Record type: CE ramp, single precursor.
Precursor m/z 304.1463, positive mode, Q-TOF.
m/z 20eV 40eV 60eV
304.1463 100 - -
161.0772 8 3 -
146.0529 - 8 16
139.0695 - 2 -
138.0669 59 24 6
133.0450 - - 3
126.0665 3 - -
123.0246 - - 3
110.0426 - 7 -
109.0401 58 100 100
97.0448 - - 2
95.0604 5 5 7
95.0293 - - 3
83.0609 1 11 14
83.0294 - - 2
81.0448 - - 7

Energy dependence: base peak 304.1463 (C16H19FN3O2+) at low CE -> 109.0401 (C5H5N2O+) at high CE.
adduct: [M+H]+
fragments: 146.0529 C10H7F+; 109.0401 C5H5N2O+; 83.0609 C4H7N2+
formula: C16H18FN3O2
smiles: c1cc(F)ccc1C1OCCC1CNC(=O)c1ccnn1C
name: N-{[(2R,3S)-2-(4-fluorophenyl)oxolan-3-yl]methyl}-1-methyl-1H-pyrazole-5-carboxamide
